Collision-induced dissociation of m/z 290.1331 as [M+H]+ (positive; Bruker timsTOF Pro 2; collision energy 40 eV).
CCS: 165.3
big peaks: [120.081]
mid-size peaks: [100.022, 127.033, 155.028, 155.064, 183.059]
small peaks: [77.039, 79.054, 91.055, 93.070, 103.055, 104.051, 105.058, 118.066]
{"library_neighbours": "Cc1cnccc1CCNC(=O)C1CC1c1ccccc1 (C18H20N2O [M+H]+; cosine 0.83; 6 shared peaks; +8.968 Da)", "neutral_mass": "289.1249", "candidate_formulas": "C10H14F3N7 (-1.6 ppm), C15H19N3OS (+3.3 ppm), C11H19N3O6 (-5.4 ppm), C9H22Cl2FN5 (+7.6 ppm), C12H23N3OS2 (-8.4 ppm); 27 CHNOPSFCl formulas within 10 ppm", "formula": "C15H19N3OS", "smiles": "CCN(C(=O)CN(C)c1ccccc1)c1nc(C)cs1", "name": "N-ethyl-2-[methyl(phenyl)amino]-N-(4-methyl-1,3-thiazol-2-yl)acetamide"}
